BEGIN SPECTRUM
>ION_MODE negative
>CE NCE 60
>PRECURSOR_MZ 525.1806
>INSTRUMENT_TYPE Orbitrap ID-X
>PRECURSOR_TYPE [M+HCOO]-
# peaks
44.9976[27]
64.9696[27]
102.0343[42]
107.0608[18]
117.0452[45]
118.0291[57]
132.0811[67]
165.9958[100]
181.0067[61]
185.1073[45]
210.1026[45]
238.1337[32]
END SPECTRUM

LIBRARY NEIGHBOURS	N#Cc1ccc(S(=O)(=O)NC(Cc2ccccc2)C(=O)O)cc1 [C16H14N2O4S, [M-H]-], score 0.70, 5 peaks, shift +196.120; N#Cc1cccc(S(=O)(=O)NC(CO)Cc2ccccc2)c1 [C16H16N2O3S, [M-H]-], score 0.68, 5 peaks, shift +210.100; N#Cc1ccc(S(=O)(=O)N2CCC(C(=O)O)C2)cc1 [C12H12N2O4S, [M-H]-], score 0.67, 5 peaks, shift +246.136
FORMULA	C25H28N4O4S
PRECURSOR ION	C26H29N4O6S-
FRAGMENTS	238.1337 C15H16N3-, 181.0067 C7H5N2O2S-, 165.9958 C7H4NO2S-, 132.0811 C9H10N-, 118.0291 C7H4NO-, 107.0608 C6H7N2-, 102.0343 C7H4N-, 64.9696 HO2S-
GROUPS	amide; nitrile; sulfonamide; benzene ring; piperidine
SMILES	CC(NC(=O)C1CCN(S(=O)(=O)c2ccc(C#N)cc2)CC1)C(=O)N1CCCc2ccccc21
NAME	1-(4-CYANOBENZENESULFONYL)-N-[1-OXO-1-(1,2,3,4-TETRAHYDROQUINOLIN-1-YL)PROPAN-2-YL]PIPERIDINE-4-CARBOXAMIDE
